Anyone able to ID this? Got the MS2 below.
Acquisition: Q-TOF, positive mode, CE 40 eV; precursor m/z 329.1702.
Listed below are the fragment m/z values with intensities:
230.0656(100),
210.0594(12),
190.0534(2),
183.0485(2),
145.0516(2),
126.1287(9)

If [M+H]+ is correct, the neutral compound is 329.1702 - 1.0073 = 328.1629 Da.
Considering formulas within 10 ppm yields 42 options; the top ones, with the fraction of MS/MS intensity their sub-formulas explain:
C9H25FN8S2 +0.5 ppm, 97%
C13H26F2N2O3S -0.9 ppm, 99%
C11H20F4N6O -1.7 ppm, 99%
C14H19F3N6 +1.8 ppm, 99%
C16H25FN2O2S +2.6 ppm, 99%
Coverage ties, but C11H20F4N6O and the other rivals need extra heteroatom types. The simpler C14H19F3N6 is right (+1.8 ppm; RDBE 7).
Product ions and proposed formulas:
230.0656 C8H7F3N5+, loss of C6H13N
210.0594 C8H6F2N5+, loss of C6H14FN
126.1287 C8H16N+, loss of C6H4F3N5
Rough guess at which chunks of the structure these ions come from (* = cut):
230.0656 *CCNc1nc(C(F)(F)F)nc2[nH]cnc12
126.1287 *CCN1CCCCCC1
Confirmed: FC(F)(F)c1nc(NCCN2CCCCCC2)c2nc[nH]c2n1 (C14H19F3N6).
